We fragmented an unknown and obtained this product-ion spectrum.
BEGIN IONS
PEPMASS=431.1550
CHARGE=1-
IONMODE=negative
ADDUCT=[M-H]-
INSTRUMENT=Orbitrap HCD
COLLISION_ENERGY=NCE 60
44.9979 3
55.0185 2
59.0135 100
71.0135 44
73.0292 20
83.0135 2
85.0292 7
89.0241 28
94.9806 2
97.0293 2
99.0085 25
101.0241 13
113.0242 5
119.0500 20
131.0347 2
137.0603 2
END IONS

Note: [M-H]- assumed; M = 431.1550 + 1.0073 = 432.1623 Da.
Got 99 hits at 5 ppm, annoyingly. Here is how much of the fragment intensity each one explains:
C19H27F2N2O5P -0.7 ppm, 100%
C11H23F3N10O3S -1.1 ppm, 100%
C20H29FO7S +1.1 ppm, 100%
C22H26FN2O4P +2.0 ppm, 100%
C19H28O11 -2.0 ppm, 99%
Candidate C19H28O11 preferred (-2.0 ppm, RDBE 6); candidates such as C20H29FO7S achieve the same coverage only with more heteroatom kinds.
Peak-by-peak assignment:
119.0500 C8H7O-, loss of C11H20O10
101.0241 C4H5O3-, loss of C15H22O8
99.0085 C4H3O3-, loss of C15H24O8
89.0241 C3H5O3-, loss of C16H22O8
73.0292 C3H5O2-, loss of C16H22O9
71.0135 C3H3O2-, loss of C16H24O9
59.0135 C2H3O2-, loss of C17H24O9; acetate or sugar cross-ring ion
Output: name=Osmanthuside H; formula=C19H28O11; smiles=OCC1(O)COC(OCC2OC(OCCc3ccc(O)cc3)C(O)C(O)C2O)C1O
Which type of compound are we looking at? Organooxygen compounds / Carbohydrates and carbohydrate conjugates
